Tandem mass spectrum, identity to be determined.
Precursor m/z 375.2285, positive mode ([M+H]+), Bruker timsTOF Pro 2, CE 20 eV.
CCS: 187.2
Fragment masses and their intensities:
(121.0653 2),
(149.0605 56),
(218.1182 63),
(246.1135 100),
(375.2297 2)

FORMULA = C21H30N2O4
SMILES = C1CCC(C(=O)N2CCCC(OC)CC2)N1C(=O)c1ccccc1OCC
